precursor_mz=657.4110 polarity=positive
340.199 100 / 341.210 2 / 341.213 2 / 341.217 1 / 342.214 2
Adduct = [2M+Na]+
Neutral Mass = 317.2103
Formula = C18H27N3O2
Fragments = 340.199 C18H27N3NaO2+
Instrument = Bruker timsTOF Pro 2
Collision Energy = 20 eV
Ccs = 254.2
